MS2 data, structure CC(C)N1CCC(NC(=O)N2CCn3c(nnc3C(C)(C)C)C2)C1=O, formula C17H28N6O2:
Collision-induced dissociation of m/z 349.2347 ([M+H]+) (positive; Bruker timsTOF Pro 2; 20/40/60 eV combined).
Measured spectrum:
349.2370 / 100.0 "C17H29N6O2+";
181.1455 / 46.3 "C9H17N4+";
138.1033 / 13.7 "C7H12N3+";
169.0977 / 12.9 "C8H13N2O2+";
99.0561 / 11.5 "C4H7N2O+";
141.1030 / 4.4 "C7H13N2O+";
84.0454 / 2.7 "C4H6NO+";
250.1673 / 2.7 "C12H20N5O+"
